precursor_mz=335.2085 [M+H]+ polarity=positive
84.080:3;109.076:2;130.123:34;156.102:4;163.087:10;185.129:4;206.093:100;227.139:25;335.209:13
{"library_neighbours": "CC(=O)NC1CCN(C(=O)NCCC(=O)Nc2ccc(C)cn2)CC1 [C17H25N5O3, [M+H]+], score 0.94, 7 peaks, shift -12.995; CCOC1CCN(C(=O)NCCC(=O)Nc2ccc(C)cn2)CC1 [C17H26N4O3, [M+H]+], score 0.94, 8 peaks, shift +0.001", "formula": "C17H26N4O3", "diagnostic_ions": "84.080 = tetrahydropyridinium (piperidine type)", "groups": "amide; urea; pyridine; piperidine", "name": "3-[(3-ethoxypiperidine-1-carbonyl)amino]-N-(5-methylpyridin-2-yl)propanamide", "smiles": "c1nc(NC(=O)CCNC(=O)N2CCCC(OCC)C2)ccc1C", "instrument": "Bruker timsTOF Pro 2", "collision_energy": "20 eV", "ccs": "181.2"}
